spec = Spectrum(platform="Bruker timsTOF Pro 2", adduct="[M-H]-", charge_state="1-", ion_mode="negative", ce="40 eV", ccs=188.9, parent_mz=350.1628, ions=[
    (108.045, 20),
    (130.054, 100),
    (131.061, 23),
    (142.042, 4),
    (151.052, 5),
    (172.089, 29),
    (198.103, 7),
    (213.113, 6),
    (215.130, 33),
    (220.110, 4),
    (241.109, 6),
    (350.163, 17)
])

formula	C19H21N5O2
smiles	O=C(c1cc(C2CC2)no1)N1CCN(Cc2nc3ccccc3[nH]2)CC1
